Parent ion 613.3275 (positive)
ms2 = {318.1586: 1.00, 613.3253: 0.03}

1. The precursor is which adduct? [2M+Na]+
2. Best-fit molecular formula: C18H21N3O
3. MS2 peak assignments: 318.1586 C18H21N3NaO+
4. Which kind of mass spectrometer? Bruker timsTOF Pro 2
5. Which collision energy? stepped 20/40/60 eV
6. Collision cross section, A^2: 270.6
